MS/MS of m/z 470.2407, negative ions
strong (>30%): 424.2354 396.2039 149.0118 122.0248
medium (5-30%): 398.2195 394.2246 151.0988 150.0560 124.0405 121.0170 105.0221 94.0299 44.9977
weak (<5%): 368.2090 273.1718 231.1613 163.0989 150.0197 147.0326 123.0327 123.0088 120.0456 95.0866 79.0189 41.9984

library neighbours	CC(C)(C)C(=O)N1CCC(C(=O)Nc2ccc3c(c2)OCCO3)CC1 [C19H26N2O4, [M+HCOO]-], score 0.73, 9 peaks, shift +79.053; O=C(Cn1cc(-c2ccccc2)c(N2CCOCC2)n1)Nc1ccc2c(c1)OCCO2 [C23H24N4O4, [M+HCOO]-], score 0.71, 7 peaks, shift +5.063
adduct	[M+HCOO]-
candidate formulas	C23H31N5O3 (-0.5 ppm), C23H39NO2S2 (+0.6 ppm), C20H35ClF3N3O (+1.0 ppm), C20H37F2NO4S (+3.2 ppm); 29 CHNOPSFCl formulas within 5 ppm
formula	C23H31N5O3
precursor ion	C24H32N5O5-
fragments	424.2354 C23H30N5O3-, 396.2039 C21H26N5O3-, 151.0988 C7H11N4-, 149.0118 C7H3NO3-, 122.0248 C6H4NO2-
smiles	CCCNc1cc(N2CCC(CCC(=O)Nc3ccc4c(c3)OCCO4)CC2)ncn1
instrument	Orbitrap ID-X, MSn scans merged into one pseudo-MS2
collision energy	stepped or merged NCE 15/20/40/60
